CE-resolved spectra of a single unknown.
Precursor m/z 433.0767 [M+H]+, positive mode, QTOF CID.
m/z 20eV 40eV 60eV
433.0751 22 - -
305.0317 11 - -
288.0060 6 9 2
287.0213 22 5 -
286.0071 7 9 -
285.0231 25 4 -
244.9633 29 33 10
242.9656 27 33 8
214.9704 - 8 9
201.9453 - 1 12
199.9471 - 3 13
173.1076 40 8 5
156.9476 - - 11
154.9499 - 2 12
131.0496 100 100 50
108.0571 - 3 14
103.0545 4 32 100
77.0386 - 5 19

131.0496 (C9H7O+) rules the low-energy spectrum, and 103.0545 (C8H7+) rules the high-energy one.
Assigned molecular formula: C20H21BrN2O4. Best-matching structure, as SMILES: COc1cc(C(=O)N2CCNC(=O)CC2c2ccccc2)cc(OC)c1Br. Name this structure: 1-(4-bromo-3,5-dimethoxybenzoyl)-7-phenyl-1,4-diazepan-5-one.
